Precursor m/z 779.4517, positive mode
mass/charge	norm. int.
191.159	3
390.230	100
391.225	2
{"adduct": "[2M+H]+", "formula": "C23H27N5O", "precursor_ion": "C46H55N10O2+", "instrument": "Bruker timsTOF Pro 2", "collision_energy": "20 eV", "ccs": "274.0"}
